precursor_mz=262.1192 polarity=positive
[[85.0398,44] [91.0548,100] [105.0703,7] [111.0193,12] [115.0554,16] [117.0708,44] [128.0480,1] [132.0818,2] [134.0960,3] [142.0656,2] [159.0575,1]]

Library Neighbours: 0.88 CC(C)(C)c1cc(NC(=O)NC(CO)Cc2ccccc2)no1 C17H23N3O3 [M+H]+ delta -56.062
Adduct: [M+H]+
Neutral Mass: 261.1113
Formula: C13H15N3O3
Precursor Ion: C13H16N3O3+
Diagnostic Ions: 91.0548 = benzyl/tropylium
Groups: alcohol; urea; benzene ring
Smiles: O=C(Nc1ccon1)NC(CO)Cc1ccccc1
Instrument: Bruker timsTOF Pro 2
Collision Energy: 40 eV
Ccs: 155.6
